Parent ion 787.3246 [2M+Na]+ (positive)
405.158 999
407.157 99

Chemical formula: C17H26N4O4S
MS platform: Bruker timsTOF Pro 2
Collision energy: 20/40/60 eV combined
CCS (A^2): 252.8
